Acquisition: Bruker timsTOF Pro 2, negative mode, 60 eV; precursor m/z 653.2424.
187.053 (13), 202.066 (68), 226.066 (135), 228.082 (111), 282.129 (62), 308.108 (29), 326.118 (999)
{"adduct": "[2M-H]-", "formula": "C14H21N3O4S", "fragments": "326.118 C14H20N3O4S-", "smiles": "CC(C)Cn1cnc(S(=O)(=O)N2C3CCC2C(C(=O)O)C3)c1"}
